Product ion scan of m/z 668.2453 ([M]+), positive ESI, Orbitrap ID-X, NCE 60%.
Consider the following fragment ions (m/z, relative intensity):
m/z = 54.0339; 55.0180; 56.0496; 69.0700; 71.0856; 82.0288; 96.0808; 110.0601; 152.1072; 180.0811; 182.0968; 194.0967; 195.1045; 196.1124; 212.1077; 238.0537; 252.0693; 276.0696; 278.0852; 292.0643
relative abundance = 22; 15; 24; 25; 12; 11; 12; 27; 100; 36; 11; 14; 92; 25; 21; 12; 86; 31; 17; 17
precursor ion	C34H42N3O7S2+
fragments	276.0696 C14H14NO3S+, 252.0693 C12H14NO3S+, 212.1077 C14H14NO+, 152.1072 C9H14NO+, 110.0601 C6H8NO+, 69.0700 C5H9+, 56.0496 C3H6N+, 54.0339 C3H4N+
formula	C34H42N3O7S2+
groups	amide; aniline nitrogen; sulfonic acid; benzene ring; alkyne
smiles	C#CCNC(=O)CCCCC[N+]1=C(C=CC=C2N(CC)c3ccc(S(=O)(=O)O)cc3C2(C)C)C(C)(C)c2cc(S(=O)(=O)O)ccc21
name	Cy3-YNE
